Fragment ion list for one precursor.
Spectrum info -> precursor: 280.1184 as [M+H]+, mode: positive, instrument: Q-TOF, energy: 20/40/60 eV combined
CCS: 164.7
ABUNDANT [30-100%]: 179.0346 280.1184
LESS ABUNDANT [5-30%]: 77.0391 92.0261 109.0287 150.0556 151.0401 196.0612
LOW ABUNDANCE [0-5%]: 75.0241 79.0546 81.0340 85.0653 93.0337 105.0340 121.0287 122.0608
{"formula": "C14H17NO5", "groups": "carboxylic acid; amide; benzene ring", "smiles": "CC1(NC(=O)c2cccc(OCC(=O)O)c2)CCOC1"}
